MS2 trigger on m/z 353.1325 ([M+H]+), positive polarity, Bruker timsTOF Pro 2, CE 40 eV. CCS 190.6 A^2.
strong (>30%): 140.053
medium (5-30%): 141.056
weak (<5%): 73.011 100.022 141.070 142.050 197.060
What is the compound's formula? C20H20N2O2S. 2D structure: Cc1csc(C(C)(C)NC(=O)c2cccc(Oc3ccccc3)c2)n1.
